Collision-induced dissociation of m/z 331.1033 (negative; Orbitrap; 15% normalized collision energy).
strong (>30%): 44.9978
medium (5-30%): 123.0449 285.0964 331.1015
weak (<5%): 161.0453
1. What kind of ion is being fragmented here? [M+HCOO]-
2. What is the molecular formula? C13H18O7
3. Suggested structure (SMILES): OCc1ccc(OC2OC(CO)C(O)C(O)C2O)cc1
4. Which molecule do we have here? Gastrodin
5. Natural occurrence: Gastrodia elata, Gymnadenia conopsea and 2 more
